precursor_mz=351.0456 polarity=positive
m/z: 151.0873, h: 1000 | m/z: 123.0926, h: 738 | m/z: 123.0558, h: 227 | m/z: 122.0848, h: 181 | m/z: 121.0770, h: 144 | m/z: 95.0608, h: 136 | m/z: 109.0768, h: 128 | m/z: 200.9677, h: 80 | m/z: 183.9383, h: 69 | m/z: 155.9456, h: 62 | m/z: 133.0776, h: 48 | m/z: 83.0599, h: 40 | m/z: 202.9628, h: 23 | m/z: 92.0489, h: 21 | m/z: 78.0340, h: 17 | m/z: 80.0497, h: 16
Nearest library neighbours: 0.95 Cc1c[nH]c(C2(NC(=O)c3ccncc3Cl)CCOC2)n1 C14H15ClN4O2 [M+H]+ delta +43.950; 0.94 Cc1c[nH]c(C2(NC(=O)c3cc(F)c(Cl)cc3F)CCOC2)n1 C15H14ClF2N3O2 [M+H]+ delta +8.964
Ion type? [M+H]+
Which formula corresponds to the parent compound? C14H15BrN4O2
The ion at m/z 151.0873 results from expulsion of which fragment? C6H5BrN2O
Structure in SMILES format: Cc1c[nH]c(C2(NC(=O)c3ccncc3Br)CCOC2)n1
Instrument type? Bruker timsTOF Pro 2
CE: 40 eV
CCS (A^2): 169.9
